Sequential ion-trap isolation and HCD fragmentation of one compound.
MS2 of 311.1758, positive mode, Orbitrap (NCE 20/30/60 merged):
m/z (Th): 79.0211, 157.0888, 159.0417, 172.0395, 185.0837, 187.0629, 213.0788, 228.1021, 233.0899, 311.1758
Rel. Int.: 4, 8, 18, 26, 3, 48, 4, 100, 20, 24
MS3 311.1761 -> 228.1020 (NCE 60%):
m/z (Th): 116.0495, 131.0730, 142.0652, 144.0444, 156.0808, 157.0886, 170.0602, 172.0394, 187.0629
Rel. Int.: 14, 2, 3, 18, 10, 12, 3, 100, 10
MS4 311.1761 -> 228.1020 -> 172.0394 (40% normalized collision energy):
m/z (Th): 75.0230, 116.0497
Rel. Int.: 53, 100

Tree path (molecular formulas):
C19H23N2O2+ -(C5H9N)-> C14H14NO2+ -(C4H8)-> C10H6NO2+
- The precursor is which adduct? [M+H-H2O]+
- Formula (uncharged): C19H24N2O3
- Connectivity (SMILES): COc1ccc2c(c1)c(C(=O)NCC(O)C1CC1)c(C)n2C1CC1
